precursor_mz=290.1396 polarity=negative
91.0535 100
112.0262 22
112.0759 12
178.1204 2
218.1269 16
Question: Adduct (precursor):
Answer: [M-H]-
Question: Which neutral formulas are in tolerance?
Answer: C16H21NO4 (-0.6 ppm), C11H22ClN5O2 (+2.3 ppm), C11H21F4NO3 (+3.8 ppm), C17H17N5 (-5.2 ppm); 16 CHNOPSFCl formulas within 10 ppm
Question: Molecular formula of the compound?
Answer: C16H21NO4
Question: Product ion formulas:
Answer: 112.0759 C6H10NO-, 91.0535 C7H7-
Question: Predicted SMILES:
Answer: O=C(CC1CCOCC1)NCCc1ccc(C(=O)O)cc1
Question: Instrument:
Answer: Bruker timsTOF Pro 2
Question: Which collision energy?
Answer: 40 eV
Question: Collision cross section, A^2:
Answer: 188.1
